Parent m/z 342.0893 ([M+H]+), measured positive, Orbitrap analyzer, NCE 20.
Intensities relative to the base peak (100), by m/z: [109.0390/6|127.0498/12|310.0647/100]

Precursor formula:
C17H16N3O3S+
Elemental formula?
C17H15N3O3S
Unsaturation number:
12
List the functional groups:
ester; amide; methoxy; benzene ring; thiophene; pyrazole
SMILES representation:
COC(=O)c1sc(-c2ccccc2)cc1NC(=O)c1ccn(C)n1
